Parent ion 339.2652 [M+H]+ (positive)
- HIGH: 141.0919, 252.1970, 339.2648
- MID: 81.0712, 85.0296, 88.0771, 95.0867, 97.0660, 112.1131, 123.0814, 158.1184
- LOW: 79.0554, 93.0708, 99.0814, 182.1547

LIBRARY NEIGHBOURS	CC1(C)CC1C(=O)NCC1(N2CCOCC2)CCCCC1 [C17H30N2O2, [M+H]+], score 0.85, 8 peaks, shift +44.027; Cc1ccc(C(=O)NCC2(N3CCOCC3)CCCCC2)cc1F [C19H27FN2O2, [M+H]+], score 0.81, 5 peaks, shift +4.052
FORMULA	C19H34N2O3
NEUTRAL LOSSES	C4H9NO (morpholine) to 252.1970
GROUPS	amide; tertiary amine; morpholine
SMILES	CC(NC(=O)CCC1CCCCO1)C1(N2CCOCC2)CCCC1
NAME	N-{1-[1-(morpholin-4-yl)cyclopentyl]ethyl}-3-(oxan-2-yl)propanamide
INSTRUMENT	Bruker timsTOF Pro 2
COLLISION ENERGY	20/40/60 eV combined
CCS	181.2
